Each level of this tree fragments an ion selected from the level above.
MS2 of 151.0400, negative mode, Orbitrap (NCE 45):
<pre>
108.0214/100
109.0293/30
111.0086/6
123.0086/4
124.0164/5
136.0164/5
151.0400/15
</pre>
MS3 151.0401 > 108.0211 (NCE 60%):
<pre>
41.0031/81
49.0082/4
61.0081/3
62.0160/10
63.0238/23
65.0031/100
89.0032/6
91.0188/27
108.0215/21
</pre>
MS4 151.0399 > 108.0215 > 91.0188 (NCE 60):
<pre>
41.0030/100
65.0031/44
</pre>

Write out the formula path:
C8H7O3- -(C2H3O)-> C6H4O2- -(HO)-> C6H3O-
{"adduct": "[M-H]-", "formula": "C8H8O3", "class": "Organic oxygen compounds > Organooxygen compounds > Carbonyl compounds", "name": "3',4'-Dihydroxyacetophenone", "smiles": "CC(=O)c1ccc(O)c(O)c1"}
